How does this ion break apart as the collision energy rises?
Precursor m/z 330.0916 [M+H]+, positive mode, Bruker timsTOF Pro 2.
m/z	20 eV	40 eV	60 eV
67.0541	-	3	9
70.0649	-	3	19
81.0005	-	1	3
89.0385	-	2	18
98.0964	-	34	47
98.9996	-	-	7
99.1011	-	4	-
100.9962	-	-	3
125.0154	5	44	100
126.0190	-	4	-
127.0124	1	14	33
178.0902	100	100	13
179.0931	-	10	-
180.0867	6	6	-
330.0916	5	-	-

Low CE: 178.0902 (C7H16NO2S+) most intense. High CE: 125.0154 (C7H6Cl+) most intense.
Question: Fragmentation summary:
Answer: 178.0902 C7H16NO2S+; 125.0154 C7H6Cl+; 98.0964 C6H12N+; 89.0385 C7H5+; 70.0649 C4H8N+
Question: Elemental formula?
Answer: C15H20ClNO3S
Question: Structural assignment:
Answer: CN(C(=O)Cc1cccc(Cl)c1)C1CCCC1S(C)(=O)=O
